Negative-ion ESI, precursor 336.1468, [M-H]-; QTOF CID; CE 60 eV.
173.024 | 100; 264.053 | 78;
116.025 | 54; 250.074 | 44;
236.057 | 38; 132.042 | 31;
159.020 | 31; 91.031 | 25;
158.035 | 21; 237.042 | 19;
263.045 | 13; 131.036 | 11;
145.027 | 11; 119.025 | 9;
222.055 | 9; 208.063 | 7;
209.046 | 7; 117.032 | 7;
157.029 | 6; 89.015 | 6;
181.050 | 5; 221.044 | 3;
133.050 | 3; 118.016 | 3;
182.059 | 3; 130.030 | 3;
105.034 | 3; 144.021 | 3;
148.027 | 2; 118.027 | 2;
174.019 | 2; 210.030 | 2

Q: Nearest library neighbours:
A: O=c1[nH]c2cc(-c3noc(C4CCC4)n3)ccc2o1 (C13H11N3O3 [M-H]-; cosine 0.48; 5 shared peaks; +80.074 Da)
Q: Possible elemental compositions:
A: C10H21ClFN9O (-0.3 ppm), C18H19N5O2 (+0.6 ppm), C18H27NOS2 (+2.0 ppm); 37 CHNOPSFCl formulas within 10 ppm
Q: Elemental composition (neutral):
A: C18H19N5O2
Q: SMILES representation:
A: CN1C(=O)C(C)(C)COc2ccc(Nc3ncnc4[nH]ccc34)cc21
